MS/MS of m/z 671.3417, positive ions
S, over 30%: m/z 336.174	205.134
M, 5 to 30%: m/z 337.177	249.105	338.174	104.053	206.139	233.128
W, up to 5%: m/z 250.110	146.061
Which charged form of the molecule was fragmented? [2M+H]+. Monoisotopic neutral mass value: 335.1667. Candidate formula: C17H25N3O2S. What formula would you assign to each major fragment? 336.174 C17H26N3O2S+, 249.105 C13H17N2OS+, 205.134 C12H17N2O+. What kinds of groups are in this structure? amide, aniline nitrogen, thioether, benzene ring. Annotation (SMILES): CCCNC(=O)CNc1ccc(CC(=O)N2CCSCC2)cc1. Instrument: Bruker timsTOF Pro 2. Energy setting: 20/40/60 eV combined. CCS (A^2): 268.0.
